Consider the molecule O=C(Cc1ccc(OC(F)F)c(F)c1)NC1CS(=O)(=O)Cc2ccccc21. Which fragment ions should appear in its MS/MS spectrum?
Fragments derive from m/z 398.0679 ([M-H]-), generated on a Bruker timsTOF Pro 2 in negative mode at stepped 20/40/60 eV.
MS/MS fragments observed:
175.038 100 C8H6F3O-
398.068 89 C18H15F3NO4S-
124.033 54 C7H5FO-
179.017 49 C9H7O2S-
115.056 38
158.061 23 C10H8NO-
107.031 18 C7H4F-
304.096 14 C17H13F3NO-
